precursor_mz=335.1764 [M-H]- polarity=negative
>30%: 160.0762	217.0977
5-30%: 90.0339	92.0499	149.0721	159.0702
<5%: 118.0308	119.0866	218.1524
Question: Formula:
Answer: C21H24N2O2
Question: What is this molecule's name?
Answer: 3-cyclopropaneamido-N-[(2,6-dimethylphenyl)methyl]-N-methylbenzamide
Question: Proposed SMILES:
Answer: CN(Cc1c(C)cccc1C)C(=O)c1cccc(NC(=O)C2CC2)c1
Question: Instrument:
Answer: Bruker timsTOF Pro 2
Question: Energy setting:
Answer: 40 eV
Question: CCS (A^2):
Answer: 210.3
